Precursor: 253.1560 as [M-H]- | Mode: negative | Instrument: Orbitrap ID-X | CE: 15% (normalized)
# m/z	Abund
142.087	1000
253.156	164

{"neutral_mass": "254.1630", "candidate_formulas": "C13H22N2O3 (+0.9 ppm), C10H23FN2O4 (-3.6 ppm), C8H23ClN6O (+4.3 ppm), C7H23N6O2P (+5.0 ppm); 5 CHNOPSFCl formulas within 5 ppm", "formula": "C13H22N2O3", "precursor_ion": "C13H21N2O3-", "fragments": "142.087 C7H12NO2-", "smiles": "O=C(O)CCC1CCN(C(=O)NC2CCCC2)C1"}
